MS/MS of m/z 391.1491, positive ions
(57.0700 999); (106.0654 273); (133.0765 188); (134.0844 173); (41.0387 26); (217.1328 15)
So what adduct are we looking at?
[M+H]+
Provide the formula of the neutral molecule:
C20H23FN2O3S
Annotated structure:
c12ccc(NS(=O)(=O)c3ccc(F)cc3C)cc1N(C(=O)C(C)(C)C)CC2
Instrument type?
Orbitrap ID-X
CE:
NCE 60%
